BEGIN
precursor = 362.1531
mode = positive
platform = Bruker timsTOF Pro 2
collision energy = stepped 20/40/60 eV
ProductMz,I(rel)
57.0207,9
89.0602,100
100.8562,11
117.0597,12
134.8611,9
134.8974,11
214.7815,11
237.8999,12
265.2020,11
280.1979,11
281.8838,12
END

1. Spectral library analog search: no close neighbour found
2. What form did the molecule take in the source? [M+H]+
3. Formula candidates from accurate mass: C18H23N3O3S (-0.5 ppm), C14H25ClN5O2P (+6.6 ppm), C13H20F5N3O3 (+9.3 ppm); 78 CHNOPSFCl formulas within 10 ppm
4. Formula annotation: C18H23N3O3S
5. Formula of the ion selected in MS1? C18H24N3O3S+
6. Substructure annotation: amide, aniline nitrogen, sulfonamide, benzene ring
7. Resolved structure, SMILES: Cc1ccc(C(=O)NC(C)c2ccc(N3CCCS3(=O)=O)cc2)n1C
8. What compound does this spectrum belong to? N-{1-[4-(1,1-dioxo-1lambda6,2-thiazolidin-2-yl)phenyl]ethyl}-1,5-dimethyl-1H-pyrrole-2-carboxamide
